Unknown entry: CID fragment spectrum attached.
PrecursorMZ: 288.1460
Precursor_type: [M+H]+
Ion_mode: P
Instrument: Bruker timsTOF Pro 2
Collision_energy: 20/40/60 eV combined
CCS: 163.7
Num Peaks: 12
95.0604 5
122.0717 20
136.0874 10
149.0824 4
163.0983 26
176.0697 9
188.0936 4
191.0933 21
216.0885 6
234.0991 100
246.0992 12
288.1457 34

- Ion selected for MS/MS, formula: C14H18N5O2+
- What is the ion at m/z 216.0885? C10H10N5O+
- Candidate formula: C14H17N5O2
- Substructures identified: imidazole, pyrimidine
- What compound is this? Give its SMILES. CC=CCn1c(=O)c2c(nc3n(C)c(C)cn23)n(C)c1=O
